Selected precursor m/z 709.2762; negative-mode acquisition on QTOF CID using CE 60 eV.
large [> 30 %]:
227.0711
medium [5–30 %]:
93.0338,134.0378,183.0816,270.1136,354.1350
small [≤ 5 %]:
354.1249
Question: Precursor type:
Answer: [2M-H]-
Question: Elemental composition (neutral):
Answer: C20H21NO5
Question: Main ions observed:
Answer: 354.1350 C20H20NO5-; 270.1136 C16H16NO3-; 227.0711 C14H11O3-; 183.0816 C13H11O-; 134.0378 C8H6O2-; 93.0338 C6H5O-
Question: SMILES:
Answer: O=C(O)CC1CN(C(=O)c2ccc(COc3ccccc3)cc2)CCO1
